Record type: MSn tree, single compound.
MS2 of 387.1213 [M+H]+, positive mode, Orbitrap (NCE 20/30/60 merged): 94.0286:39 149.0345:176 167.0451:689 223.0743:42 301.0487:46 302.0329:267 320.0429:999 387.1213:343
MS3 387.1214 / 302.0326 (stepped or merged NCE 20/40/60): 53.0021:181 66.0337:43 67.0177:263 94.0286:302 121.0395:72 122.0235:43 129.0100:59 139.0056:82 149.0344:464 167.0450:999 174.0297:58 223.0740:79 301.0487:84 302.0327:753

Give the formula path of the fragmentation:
C19H20ClN4O3+, minus C5H11N gives C14H9ClN3O3+
FORMULA	C19H19ClN4O3
SMILES	Cn1cc(C(=O)NC2CCCC2)c2[nH]c(=O)n(-c3ccc(Cl)cc3)c(=O)c21
